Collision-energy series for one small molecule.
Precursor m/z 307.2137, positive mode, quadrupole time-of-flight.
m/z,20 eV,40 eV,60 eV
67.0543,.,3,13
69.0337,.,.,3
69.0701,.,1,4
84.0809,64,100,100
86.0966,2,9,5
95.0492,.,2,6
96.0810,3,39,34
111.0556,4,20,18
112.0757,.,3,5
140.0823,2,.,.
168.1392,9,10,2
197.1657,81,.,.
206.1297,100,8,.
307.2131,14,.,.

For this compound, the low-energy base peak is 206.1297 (C11H16N3O+) and the high-energy base peak is 84.0809 (C5H10N+).
1. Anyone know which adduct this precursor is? [M+H]+
2. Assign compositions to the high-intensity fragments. 206.1297 C11H16N3O+; 197.1657 C11H21N2O+; 168.1392 C10H18NO+; 111.0556 C5H7N2O+; 96.0810 C6H10N+; 84.0809 C5H10N+; 67.0543 C5H7+
3. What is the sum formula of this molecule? C16H26N4O2
4. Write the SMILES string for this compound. CC(C)CNC(=O)C1(NCc2nnc(C3CC3)o2)CCCC1
